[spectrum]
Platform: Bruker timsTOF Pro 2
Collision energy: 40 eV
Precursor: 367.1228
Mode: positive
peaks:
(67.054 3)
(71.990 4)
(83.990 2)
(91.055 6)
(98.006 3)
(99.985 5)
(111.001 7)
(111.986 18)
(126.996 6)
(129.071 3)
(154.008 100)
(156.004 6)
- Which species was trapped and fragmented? [M+H]+
- Predicted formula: C19H18N4O2S
- Can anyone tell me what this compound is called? rac-N-[(1R,2R,4R,5R)-5-phenylbicyclo[2.2.1]heptan-2-yl]-5-(1,3-thiazol-4-yl)-1,3,4-oxadiazole-2-carboxamide
- Predicted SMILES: O=C(NC1CC2CC1CC2c1ccccc1)c1nnc(-c2cscn2)o1
